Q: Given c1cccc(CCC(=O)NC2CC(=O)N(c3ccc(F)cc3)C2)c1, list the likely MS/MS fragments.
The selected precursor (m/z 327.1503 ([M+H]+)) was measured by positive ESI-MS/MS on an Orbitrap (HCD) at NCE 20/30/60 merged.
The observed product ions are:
BIG PEAKS (> 30 %): 178.0662. MID-SIZE PEAKS (5–30 %): 122.0399 / 150.0712 / 327.1498. SMALL PEAKS (≤ 5 %): 105.0697 / 130.0649 / 135.0477 / 136.0556 / 150.0912 / 195.0928 / 242.0960.
